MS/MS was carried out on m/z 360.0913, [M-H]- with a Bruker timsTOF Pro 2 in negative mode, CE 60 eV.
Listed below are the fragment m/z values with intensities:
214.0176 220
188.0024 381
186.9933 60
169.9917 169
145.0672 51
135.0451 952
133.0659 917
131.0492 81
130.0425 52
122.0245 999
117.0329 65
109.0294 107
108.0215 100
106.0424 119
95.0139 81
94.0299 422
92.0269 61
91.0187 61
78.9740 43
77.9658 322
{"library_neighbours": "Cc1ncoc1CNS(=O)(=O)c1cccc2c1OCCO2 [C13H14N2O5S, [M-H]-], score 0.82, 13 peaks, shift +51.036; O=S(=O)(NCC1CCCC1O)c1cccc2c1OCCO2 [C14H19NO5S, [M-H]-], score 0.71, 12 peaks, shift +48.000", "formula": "C18H19NO5S", "fragments": "214.0176 C8H8NO4S-; 188.0024 C6H6NO4S-; 169.9917 C6H4NO3S-; 135.0451 C8H7O2-; 133.0659 C9H9O-; 109.0294 C6H5O2-; 106.0424 C7H6O-; 77.9658 NO2S-", "smiles": "O=S(=O)(NCC1CCOc2ccccc21)c1cccc2c1OCCO2"}
